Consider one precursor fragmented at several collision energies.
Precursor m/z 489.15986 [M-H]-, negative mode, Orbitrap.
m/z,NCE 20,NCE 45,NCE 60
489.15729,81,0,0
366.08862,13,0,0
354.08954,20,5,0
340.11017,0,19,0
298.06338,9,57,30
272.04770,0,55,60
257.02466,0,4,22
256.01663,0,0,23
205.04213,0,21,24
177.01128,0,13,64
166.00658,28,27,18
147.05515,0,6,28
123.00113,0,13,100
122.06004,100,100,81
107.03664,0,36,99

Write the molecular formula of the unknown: C26H26N4O4S
Annotated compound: N-(3-METHOXYPHENYL)-1-[3-(3-METHOXYPHENYL)-4-OXO-3H,4H-THIENO[3,2-D]PYRIMIDIN-2-YL]PIPERIDINE-3-CARBOXAMIDE
Proposed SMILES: COc1cccc(NC(=O)C2CCCN(c3nc4ccsc4c(=O)n3-c3cccc(OC)c3)C2)c1
